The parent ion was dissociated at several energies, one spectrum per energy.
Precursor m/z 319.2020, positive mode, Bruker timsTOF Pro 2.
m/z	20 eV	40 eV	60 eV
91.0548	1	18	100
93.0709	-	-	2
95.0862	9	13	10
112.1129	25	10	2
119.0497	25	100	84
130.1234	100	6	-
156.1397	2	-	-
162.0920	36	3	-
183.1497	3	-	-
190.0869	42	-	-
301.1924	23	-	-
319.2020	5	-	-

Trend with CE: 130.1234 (C7H16NO+) dominant early, 91.0548 (C7H7+) dominant late.
What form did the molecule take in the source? [M+H]+
Label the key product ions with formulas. 301.1924 C18H25N2O2+, 190.0869 C11H12NO2+, 162.0920 C10H12NO+, 130.1234 C7H16NO+, 119.0497 C8H7O+, 112.1129 C7H14N+, 95.0862 C7H11+, 91.0548 C7H7+
MolecularFormula: C18H26N2O3
Annotation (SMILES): Cc1cccc(C(=O)NC(C)C(=O)NCC2CCCCC2O)c1
Name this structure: N-[(2-hydroxycyclohexyl)methyl]-2-[(3-methylphenyl)formamido]propanamide
